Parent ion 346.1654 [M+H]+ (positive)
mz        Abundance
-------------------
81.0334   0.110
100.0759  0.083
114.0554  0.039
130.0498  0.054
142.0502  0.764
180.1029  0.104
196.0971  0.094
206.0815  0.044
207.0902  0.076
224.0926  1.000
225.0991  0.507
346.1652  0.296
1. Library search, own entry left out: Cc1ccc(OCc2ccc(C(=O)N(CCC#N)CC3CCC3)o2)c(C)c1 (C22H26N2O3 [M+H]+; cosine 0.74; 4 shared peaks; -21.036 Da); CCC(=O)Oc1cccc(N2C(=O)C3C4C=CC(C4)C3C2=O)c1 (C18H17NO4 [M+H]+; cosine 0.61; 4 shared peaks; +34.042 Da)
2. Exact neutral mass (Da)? 345.1576
3. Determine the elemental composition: C19H23NO5
4. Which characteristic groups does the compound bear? amide; alcohol; benzene ring; pyrrolidine; furan
5. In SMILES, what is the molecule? Cc1ccc(OCc2ccc(C(=O)N3CC(O)CC3CO)o2)c(C)c1
6. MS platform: Bruker timsTOF Pro 2
7. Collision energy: 20 eV
8. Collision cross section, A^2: 177.1
